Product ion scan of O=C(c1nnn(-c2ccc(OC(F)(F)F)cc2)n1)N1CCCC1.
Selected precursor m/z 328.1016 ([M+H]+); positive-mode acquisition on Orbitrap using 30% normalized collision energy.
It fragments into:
55.0542 25
70.0650 7
72.0807 11
98.0599 100
176.0319 20
229.0221 3
247.0325 14
